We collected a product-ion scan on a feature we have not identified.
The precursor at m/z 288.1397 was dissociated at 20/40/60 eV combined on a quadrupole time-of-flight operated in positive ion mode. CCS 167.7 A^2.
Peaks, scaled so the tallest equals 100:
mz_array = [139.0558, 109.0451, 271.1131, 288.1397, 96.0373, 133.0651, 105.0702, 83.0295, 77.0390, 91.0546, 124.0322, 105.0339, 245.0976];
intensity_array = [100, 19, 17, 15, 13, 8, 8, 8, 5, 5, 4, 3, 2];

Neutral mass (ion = [M+H]+): 288.1397 - 1.0073 = 287.1324 Da.
Of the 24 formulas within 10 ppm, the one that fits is C17H18FNO2 (+0.9 ppm, RDBE 9).
Given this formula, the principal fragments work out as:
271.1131 C17H16FO2+, loss of ammonia (H3N)
139.0558 C8H8FO+, loss of C9H11NO
133.0651 C9H9O+, loss of C8H10FNO
109.0451 C7H6F+, loss of C10H13NO2; fluorobenzyl
96.0373 C6H5F+, loss of C11H14NO2
Fragment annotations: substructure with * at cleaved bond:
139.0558 *Cc1cccc(OC)c1F
133.0651 *C1COc2ccccc2C1
109.0451 *Cc1cccc(*)c1F
96.0373 *c1cccc(*)c1F
Candidate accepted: COc1cccc(CNC2COc3ccccc3C2)c1F, C17H18FNO2.
